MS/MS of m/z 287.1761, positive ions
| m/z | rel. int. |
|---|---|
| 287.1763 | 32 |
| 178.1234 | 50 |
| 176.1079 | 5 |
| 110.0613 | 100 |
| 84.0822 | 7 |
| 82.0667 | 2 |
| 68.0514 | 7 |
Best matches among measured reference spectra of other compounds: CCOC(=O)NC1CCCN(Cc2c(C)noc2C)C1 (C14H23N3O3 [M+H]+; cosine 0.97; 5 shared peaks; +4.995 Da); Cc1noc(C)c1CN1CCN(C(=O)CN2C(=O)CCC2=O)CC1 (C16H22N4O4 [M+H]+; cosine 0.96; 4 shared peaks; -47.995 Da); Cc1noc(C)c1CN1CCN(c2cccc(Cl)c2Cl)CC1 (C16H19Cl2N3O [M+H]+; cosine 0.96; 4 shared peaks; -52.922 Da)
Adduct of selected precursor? [M+H]+
Monoisotopic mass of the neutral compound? 286.1681
Which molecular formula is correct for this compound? C17H22N2O2
Major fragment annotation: 178.1234 C11H16NO+, 110.0613 C6H8NO+, 68.0514 C4H6N+
Compound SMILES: Cc1noc(C)c1CN1CCC(Oc2ccccc2)CC1
Annotated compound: 1-[(3,5-dimethyl-1,2-oxazol-4-yl)methyl]-4-phenoxypiperidine
Instrument: Bruker timsTOF Pro 2
CE: 20/40/60 eV combined
Collision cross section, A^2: 173.7
